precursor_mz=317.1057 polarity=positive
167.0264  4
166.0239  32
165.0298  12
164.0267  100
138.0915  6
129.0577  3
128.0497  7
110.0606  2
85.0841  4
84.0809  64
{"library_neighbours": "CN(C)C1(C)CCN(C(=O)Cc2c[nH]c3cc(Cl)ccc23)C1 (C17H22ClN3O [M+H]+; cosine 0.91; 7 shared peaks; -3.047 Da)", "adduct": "[M+H-NH3]+", "formula": "C17H20ClN3O2", "smiles": "NC(=O)C1CCCCN1C(=O)CCn1ccc2cc(Cl)ccc21", "instrument": "Bruker timsTOF Pro 2", "collision_energy": "40 eV", "ccs": "164.9"}
